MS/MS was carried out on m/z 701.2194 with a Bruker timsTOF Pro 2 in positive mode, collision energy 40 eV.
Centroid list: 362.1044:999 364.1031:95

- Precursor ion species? [2M+Na]+
- Write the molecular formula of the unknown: C16H21NO5S
- State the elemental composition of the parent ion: C32H42N2NaO10S2+
- Annotated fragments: 362.1044 C16H21NNaO5S+
- double_bond_equivalents: 7
